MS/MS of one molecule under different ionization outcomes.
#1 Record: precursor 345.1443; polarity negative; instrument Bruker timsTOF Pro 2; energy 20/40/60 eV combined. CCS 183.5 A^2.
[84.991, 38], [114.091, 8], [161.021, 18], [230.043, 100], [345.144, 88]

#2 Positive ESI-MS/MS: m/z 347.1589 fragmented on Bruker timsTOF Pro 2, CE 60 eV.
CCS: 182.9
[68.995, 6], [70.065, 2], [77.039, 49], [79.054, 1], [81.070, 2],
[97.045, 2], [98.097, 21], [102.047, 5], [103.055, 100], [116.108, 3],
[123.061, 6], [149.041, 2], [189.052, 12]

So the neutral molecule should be 346.1516 from 345.1443 as [M-H]-; 346.1516 from 347.1589 as [M+H]+.
FORMULA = C16H21F3N2O3
FRAGMENTS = from the [M+H]+ precursor, 189.052 C9H8F3O+, 103.055 C8H7+, 98.097 C6H12N+, 77.039 C6H5+, 68.995 CF3+
SMILES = C(=O)(NC(C)c1ccc(OC(F)(F)F)cc1)N1CC(C)OC(C)C1
